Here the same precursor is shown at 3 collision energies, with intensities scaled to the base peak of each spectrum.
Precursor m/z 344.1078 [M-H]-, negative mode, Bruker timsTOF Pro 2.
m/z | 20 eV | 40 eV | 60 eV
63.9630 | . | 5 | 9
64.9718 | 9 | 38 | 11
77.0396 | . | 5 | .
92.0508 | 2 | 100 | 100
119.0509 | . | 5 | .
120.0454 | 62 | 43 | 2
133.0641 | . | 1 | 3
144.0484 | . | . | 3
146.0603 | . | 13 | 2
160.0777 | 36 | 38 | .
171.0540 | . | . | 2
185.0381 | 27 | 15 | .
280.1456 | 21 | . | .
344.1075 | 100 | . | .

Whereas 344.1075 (C17H18N3O3S-) is the most intense fragment under gentle conditions, 92.0508 (C6H6N-) prevails under harsh ones.
formula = C17H19N3O3S
smiles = Cc1ccc(CNS(=O)(=O)C2CN(C(=O)c3ccccc3)C2)cn1
